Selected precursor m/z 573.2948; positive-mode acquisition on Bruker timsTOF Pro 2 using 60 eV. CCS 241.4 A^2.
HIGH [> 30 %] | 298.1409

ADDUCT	[2M+Na]+
NEUTRAL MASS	275.1521
FORMULA	C16H21NO3
FRAGMENTS	298.1409 C16H21NNaO3+
